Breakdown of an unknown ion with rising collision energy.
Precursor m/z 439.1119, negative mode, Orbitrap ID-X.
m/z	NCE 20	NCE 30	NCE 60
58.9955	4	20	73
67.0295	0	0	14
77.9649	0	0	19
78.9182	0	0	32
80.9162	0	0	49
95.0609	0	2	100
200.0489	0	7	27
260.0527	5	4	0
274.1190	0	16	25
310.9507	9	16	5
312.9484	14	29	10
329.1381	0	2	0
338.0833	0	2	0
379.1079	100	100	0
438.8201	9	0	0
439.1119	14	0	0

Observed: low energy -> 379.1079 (C16H19N4O5S-) base peak; high energy -> 95.0609 (C5H7N2-) base peak.
Adduct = [M-H]-
Fragments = 379.1079 C16H19N4O5S-, 274.1190 C14H16N3O3-, 200.0489 C7H10N3O2S-, 95.0609 C5H7N2-, 77.9649 NO2S-, 58.9955 C2H3S-
Formula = C18H24N4O5S2
Smiles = S1CCN(S(=O)(=O)c2nn(CC)cc2C(=O)Nc2cc(OC)cc(OC)c2)CC1
Name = N-(3,5-DIMETHOXYPHENYL)-1-ETHYL-3-(THIOMORPHOLINE-4-SULFONYL)-1H-PYRAZOLE-4-CARBOXAMIDE
